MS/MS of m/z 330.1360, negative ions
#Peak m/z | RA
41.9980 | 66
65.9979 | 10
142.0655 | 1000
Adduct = [M-H]-
Formula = C19H17N5O
Smiles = O=C(NCCc1nnc2ccccn12)Nc1cccc2ccccc12
Instrument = Orbitrap ID-X
Collision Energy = 60% (normalized)
